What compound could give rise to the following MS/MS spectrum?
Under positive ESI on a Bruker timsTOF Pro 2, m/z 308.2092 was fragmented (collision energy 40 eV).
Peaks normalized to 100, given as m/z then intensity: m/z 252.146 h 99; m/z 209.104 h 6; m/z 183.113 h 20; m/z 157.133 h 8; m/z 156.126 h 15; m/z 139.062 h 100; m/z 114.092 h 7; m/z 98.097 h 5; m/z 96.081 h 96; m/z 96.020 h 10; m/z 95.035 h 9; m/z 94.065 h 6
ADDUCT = [M+H]+
NEUTRAL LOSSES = C4H8 (butene) to 252.146
FORMULA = C15H25N5O2
SMILES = CN1CCC2OCCN(C(=O)c3ncn(C(C)(C)C)n3)C2C1
